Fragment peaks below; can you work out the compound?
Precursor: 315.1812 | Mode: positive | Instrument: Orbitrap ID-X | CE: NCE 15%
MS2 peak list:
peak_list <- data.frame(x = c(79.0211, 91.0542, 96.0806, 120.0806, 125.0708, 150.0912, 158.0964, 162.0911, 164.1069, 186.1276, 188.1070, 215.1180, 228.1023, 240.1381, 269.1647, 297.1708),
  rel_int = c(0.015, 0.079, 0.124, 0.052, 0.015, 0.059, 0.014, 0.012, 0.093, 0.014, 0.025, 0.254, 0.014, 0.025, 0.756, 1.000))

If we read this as [M+H]+, the neutral should be 315.1812 - 1.0073 = 314.1739 Da.
Searched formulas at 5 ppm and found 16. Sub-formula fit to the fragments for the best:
C17H30OS2 +0.4 ppm, 43%
C9H26N6O4S +1.0 ppm, 70%
C17H22N4O2 -1.1 ppm, 99%
C8H24FN8O2P -1.5 ppm, 94%
C9H24ClFN8O -2.0 ppm, 84%
Top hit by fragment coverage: C17H22N4O2 [-1.1 ppm, RDBE 9]
Going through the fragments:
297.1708 C17H21N4O+, loss of water (H2O)
164.1069 C10H14NO+, loss of C7H9N3O
150.0912 C9H12NO+, loss of C8H11N3O
120.0806 C8H10N+, loss of C9H13N3O2
96.0806 C6H10N+, loss of C11H13N3O2
91.0542 C7H7+, loss of C10H16N4O2; benzyl/tropylium
Pieces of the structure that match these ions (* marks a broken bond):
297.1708 *C(C)(C)c1cn(CC2CC(=O)N(Cc3ccccc3)C2)nn1
164.1069 *CC(=O)N(C*)Cc1ccccc1
120.0806 *CN(*)Cc1ccccc1
91.0542 *Cc1ccccc1
Annotation: CC(C)(O)c1cn(CC2CC(=O)N(Cc3ccccc3)C2)nn1, C17H22N4O2
